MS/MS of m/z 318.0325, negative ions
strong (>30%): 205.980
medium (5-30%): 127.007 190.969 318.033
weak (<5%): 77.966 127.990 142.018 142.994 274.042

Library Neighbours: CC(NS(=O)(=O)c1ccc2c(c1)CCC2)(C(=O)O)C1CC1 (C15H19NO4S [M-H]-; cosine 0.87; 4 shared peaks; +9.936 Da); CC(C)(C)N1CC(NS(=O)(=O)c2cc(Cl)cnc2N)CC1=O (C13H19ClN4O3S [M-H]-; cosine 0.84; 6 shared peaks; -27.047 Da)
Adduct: [M-H]-
Formula: C11H14ClN3O4S
Fragments: 205.980 C5H5ClN3O2S-; 190.969 C5H4ClN2O2S-; 127.007 C5H4ClN2-
Smiles: CC(NS(=O)(=O)c1cc(Cl)cnc1N)(C(=O)O)C1CC1
Instrument: Bruker timsTOF Pro 2
Collision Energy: stepped 20/40/60 eV
Ccs: 162.8
